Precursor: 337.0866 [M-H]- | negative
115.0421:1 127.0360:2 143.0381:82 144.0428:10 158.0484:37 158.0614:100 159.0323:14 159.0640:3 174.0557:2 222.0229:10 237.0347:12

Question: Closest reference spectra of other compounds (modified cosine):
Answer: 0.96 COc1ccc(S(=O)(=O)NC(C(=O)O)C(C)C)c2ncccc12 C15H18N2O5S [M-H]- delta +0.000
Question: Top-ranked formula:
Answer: C15H18N2O5S
Question: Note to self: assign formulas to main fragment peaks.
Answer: 237.0347 C10H9N2O3S-; 222.0229 C10H8NO3S-; 158.0614 C10H8NO-
Question: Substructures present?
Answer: carboxylic acid, methoxy, sulfonamide, benzene ring, pyridine
Question: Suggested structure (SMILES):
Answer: CCCC(NS(=O)(=O)c1ccc(OC)c2cccnc12)C(=O)O
Question: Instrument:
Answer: Bruker timsTOF Pro 2
Question: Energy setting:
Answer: 40 eV
Question: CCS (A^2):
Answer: 180.8
